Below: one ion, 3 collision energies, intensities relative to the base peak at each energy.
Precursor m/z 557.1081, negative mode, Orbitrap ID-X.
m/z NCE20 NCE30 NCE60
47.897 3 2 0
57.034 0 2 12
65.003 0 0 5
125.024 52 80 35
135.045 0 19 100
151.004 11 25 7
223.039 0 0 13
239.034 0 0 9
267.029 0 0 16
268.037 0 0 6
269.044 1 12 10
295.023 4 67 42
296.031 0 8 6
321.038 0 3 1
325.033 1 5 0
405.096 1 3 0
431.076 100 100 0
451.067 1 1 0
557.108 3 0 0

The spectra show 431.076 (C24H15O8-) as the strongest signal at low energy, with 135.045 (C8H7O2-) taking its place at high energy.
- Which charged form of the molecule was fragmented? [M-H]-
- Fragment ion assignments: 431.076 C24H15O8-; 295.023 C16H7O6-; 269.044 C15H9O5-; 267.029 C15H7O5-; 223.039 C14H7O3-; 135.045 C8H7O2-; 125.024 C6H5O3-; 57.034 C3H5O-
- Neutral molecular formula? C30H22O11
- Structure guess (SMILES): O=C1CC(c2ccc(O)cc2)Oc2c1c(O)cc(O)c2C1C(=O)c2c(O)cc(O)cc2OC1c1ccc(O)c(O)c1
